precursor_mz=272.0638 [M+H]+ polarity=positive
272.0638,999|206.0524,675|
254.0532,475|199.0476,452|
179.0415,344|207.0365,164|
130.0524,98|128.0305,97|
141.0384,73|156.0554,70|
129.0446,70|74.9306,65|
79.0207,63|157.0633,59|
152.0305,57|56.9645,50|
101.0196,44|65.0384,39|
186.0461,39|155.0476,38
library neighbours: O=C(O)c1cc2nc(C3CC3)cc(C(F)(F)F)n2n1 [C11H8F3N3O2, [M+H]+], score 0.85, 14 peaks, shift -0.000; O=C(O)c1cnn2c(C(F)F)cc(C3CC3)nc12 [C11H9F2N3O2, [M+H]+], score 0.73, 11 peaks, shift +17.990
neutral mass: 271.0569
candidate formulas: C9H19ClNO2PS (+1.0 ppm), C11H8F3N3O2 (-1.2 ppm), C12H12F2NO2P (-3.1 ppm), C8H9N5O6 (+4.6 ppm); 16 CHNOPSFCl formulas within 5 ppm
formula: C11H8F3N3O2
smiles: O=C(O)c1cnn2c(C(F)(F)F)cc(C3CC3)nc12
instrument: Orbitrap ID-X, MSn scans merged into one pseudo-MS2
collision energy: stepped or merged NCE 20/40/45/60
